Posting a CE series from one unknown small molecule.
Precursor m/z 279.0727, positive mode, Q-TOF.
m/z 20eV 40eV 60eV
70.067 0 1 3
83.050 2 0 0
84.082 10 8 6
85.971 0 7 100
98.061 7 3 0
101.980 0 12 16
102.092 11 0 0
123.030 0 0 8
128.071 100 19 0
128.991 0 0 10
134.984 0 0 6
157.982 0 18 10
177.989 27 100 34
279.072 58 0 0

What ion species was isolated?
[M+H]+
Give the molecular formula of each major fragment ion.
177.989 C4H2F2N3OS+; 157.982 C4HFN3OS+; 128.071 C6H10NO2+; 102.092 C5H12NO+; 101.980 C3HFNS+; 84.082 C5H10N+
What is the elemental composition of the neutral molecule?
C9H12F2N4O2S
Predicted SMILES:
CCC1(O)CN(C(=O)Nc2nnc(C(F)F)s2)C1
